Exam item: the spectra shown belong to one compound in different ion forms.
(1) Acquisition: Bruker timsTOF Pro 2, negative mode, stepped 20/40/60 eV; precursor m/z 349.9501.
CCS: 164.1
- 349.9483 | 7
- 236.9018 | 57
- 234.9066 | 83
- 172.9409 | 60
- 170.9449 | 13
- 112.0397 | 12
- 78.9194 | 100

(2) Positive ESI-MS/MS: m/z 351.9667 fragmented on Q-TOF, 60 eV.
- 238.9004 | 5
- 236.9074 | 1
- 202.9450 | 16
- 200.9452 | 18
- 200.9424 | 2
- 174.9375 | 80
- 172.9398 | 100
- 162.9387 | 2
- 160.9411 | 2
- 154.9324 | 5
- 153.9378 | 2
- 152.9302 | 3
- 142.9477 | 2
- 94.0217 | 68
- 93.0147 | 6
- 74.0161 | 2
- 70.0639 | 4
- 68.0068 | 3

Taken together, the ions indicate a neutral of 350.9574 from 349.9501 as [M-H]-; 350.9594 from 351.9667 as [M+H]+.
- Best-fit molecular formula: C11H11BrFNO4S
- Give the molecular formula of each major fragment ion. from the [M+H]+ precursor, 172.9398 C6H3BrF+; 94.0217 C6H3F+; 93.0147 C6H2F+; 70.0639 C4H8N+
- SMILES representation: O=C(O)C1CCCN1S(=O)(=O)c1cccc(Br)c1F
